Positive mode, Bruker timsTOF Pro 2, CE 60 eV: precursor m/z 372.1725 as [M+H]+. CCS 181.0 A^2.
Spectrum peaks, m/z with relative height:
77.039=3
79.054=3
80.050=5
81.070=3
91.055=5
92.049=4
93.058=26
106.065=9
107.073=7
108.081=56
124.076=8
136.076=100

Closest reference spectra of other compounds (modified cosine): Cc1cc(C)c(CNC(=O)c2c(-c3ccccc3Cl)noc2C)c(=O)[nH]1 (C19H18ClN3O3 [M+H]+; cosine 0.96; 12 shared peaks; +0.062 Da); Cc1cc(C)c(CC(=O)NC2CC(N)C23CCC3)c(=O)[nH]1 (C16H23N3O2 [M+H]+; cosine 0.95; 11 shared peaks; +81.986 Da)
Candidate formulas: C20H22FN3O3 (+1.9 ppm), C15H31ClFN3S2 (+5.5 ppm), C14H31Cl2N5S (-6.7 ppm), C10H26N7O6P (-8.1 ppm), C18H21F4N3O (+8.5 ppm); 71 CHNOPSFCl formulas within 10 ppm
What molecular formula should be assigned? C20H22FN3O3
Major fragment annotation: 136.076 C8H10NO+; 108.081 C7H10N+; 93.058 C6H7N+
2D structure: Cc1cc(C)c(CNC(=O)C2CC(=O)N(c3ccc(C)c(F)c3)C2)c(=O)[nH]1
